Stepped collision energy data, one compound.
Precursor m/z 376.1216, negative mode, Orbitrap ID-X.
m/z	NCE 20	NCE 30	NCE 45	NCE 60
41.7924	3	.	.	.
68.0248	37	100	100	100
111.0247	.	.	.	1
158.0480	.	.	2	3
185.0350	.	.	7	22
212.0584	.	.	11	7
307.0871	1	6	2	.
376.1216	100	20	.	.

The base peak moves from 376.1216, C20H15FN5O2-, at the lowest energy to 68.0248, C2H2N3-, at the highest.
adduct: [M-H]-
formula: C20H16FN5O2
smiles: c1cc(Oc2ccc(F)cc2)c2ccncc2c1NC(=O)CCn1ccnn1
